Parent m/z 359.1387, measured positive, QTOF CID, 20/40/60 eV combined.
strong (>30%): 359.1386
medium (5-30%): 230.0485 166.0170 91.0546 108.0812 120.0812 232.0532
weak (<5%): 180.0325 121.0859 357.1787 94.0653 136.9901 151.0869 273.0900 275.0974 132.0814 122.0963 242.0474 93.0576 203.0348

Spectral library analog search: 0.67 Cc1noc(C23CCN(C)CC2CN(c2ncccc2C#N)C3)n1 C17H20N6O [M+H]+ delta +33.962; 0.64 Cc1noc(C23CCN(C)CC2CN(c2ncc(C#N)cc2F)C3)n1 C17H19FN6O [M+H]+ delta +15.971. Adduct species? [M+H]+. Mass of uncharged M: 358.1309. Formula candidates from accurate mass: C14H19F5N2O3 (-0.4 ppm), C17H19ClN6O (+1.5 ppm), C14H19FN4O6 (+7.2 ppm), C11H18N8O6 (-9.8 ppm); 91 CHNOPSFCl formulas within 10 ppm. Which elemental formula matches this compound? C17H19ClN6O. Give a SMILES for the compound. Cc1noc(C23CCN(C)CC2CN(c2ccc(Cl)c(C#N)n2)C3)n1.
